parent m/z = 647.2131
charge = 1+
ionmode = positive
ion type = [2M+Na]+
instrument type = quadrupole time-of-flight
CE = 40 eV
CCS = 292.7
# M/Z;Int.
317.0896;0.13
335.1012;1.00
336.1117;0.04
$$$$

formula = C17H16N2O4
fragments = 335.1012 C17H16N2NaO4+; 317.0896 C17H14N2NaO3+
